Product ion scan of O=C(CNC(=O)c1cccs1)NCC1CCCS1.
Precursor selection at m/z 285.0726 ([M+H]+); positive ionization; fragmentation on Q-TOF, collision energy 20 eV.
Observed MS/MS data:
**> 30 %** 101.042
**5–30 %** 110.990	118.069	140.017	168.012
